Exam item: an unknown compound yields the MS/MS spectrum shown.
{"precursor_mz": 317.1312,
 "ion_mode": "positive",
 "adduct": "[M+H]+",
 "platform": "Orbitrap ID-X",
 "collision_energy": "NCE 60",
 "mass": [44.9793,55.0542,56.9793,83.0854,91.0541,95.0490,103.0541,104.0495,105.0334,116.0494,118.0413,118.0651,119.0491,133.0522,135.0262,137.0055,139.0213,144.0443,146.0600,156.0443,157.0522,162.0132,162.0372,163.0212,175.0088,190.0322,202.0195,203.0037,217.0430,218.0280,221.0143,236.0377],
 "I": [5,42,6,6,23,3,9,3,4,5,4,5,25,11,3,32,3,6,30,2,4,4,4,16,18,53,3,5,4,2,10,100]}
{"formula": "C17H20N2O2S", "smiles": "COc1ccccc1-c1nc(C(=O)NC2CCCCC2)cs1", "name": "N-cyclohexyl-2-(2-methoxyphenyl)-1,3-thiazole-4-carboxamide"}
